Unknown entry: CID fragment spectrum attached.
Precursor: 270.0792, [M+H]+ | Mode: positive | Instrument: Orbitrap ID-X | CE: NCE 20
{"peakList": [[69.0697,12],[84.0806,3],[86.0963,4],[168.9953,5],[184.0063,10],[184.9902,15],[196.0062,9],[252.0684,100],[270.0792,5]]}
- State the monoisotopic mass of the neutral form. 269.0722
- Identify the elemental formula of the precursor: C12H16NO4S+
- Identify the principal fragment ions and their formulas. 252.0684 C12H14NO3S+; 184.9902 C7H5O4S+; 69.0697 C5H9+
- Annotate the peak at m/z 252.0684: C12H14NO3S+
- Losses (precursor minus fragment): H2O (water) to 252.0684, C5H11N (piperidine) to 184.9902
- Anyone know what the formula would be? C12H15NO4S
- Any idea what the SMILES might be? O=C(O)c1ccccc1S(=O)(=O)N1CCCCC1
